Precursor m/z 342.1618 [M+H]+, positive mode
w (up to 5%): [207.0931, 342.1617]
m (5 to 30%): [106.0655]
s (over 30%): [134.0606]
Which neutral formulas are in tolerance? C19H20FN3O2 (+1.7 ppm), C16H21F2N3O3 (-1.7 ppm), C11H21F6N3O2 (+2.1 ppm), C13H25ClFN3O4 (+8.1 ppm), C15H16FN9 (+9.5 ppm); 44 CHNOPSFCl formulas within 10 ppm. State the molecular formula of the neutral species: C19H20FN3O2. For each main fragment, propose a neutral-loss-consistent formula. 207.0931 C11H12FN2O+, 134.0606 C8H8NO+, 106.0655 C7H8N+. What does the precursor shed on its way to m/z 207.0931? C8H9NO. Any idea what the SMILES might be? c1ccc(F)c(N2CCC(N(C)C(=O)c3cccn3C3CC3)C2=O)c1. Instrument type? Bruker timsTOF Pro 2. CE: 20 eV. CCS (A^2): 178.8.
